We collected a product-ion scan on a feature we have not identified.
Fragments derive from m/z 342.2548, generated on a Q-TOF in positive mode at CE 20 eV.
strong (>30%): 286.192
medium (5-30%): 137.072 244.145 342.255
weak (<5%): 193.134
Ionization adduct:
[M+H]+
Provide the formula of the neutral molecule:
C21H31N3O
Canonical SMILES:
Cc1cccc(C(C)C)c1NC(=O)c1cc(C(C)C)n(C(C)(C)C)n1
What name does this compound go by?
1-tert-butyl-N-[2-methyl-6-(propan-2-yl)phenyl]-5-(propan-2-yl)-1H-pyrazole-3-carboxamide
